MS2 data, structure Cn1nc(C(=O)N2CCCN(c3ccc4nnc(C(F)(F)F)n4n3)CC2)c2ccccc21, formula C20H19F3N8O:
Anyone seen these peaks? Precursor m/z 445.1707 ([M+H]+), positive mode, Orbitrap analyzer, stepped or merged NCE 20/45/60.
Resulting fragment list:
Major (above 30% of base peak)	159.055 [C9H7N2O+],445.170 [C20H20F3N8O+]
Moderate (5-30%)	177.066,405.159 [C20H18FN8O+],425.164 [C20H19F2N8O+]
Minor (below 5%)	104.049
